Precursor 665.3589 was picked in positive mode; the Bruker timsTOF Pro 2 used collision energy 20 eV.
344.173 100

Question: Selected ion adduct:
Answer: [2M+Na]+
Question: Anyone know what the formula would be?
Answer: C20H23N3O
Question: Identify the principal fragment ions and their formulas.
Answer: 344.173 C20H23N3NaO+
